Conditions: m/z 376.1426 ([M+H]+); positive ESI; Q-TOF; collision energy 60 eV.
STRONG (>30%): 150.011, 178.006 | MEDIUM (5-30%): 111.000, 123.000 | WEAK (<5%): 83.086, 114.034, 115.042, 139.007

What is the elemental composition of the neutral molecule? C19H22ClN3O3. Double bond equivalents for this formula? 10. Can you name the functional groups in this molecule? amide; benzene ring; aryl chloride. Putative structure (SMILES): c1(-c2noc(C)c2C(=O)NCC(=O)NC2CCCCC2)ccccc1Cl.
